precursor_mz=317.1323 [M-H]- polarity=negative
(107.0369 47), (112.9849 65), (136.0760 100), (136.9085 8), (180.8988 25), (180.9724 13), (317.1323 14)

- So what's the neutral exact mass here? 318.1402
- Formulas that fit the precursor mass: C12H23ClN6S (+0.7 ppm), C17H22N2O2S (-2.0 ppm), C11H25Cl2FN4O (+2.0 ppm), C11H21F3N2O5 (-2.1 ppm), C13H25ClF2O4 (-4.3 ppm); 24 CHNOPSFCl formulas within 5 ppm
- Deduce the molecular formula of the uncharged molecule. C17H22N2O2S
- Top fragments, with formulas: 136.0760 C8H10NO-, 107.0369 C6H5NO-
- Best-matching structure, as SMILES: CCOc1ccc(NC(=O)NCC(C)(C)c2ccsc2)cc1
- MS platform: Orbitrap ID-X
- Energy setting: NCE 15
